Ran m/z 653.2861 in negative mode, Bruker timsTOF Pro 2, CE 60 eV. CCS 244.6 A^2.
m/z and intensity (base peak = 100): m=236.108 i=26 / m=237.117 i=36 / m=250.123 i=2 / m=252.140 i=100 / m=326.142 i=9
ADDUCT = [2M-H]-
FORMULA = C19H21NO4
SMILES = c1c(-c2cc(C)c(OC)cc2C)cncc1C1OCCC1C(=O)O
